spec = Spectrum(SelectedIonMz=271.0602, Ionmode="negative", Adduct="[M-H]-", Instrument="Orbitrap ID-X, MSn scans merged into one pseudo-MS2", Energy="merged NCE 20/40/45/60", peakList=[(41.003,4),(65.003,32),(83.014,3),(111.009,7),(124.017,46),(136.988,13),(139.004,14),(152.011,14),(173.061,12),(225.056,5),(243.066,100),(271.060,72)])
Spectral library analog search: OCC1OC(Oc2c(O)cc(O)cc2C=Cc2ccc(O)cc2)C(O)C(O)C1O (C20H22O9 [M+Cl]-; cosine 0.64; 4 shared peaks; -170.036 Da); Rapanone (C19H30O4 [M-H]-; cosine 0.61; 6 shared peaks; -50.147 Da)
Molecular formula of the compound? C15H12O5
NPClassifier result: Shikimates and Phenylpropanoids; Flavonoids
Which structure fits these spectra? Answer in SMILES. O=C1CC(c2ccccc2)Oc2cc(O)c(O)c(O)c21
Which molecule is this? (2S)-dihydrobaicalein
Has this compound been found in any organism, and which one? Scutellaria scandens, Scutellaria galericulata
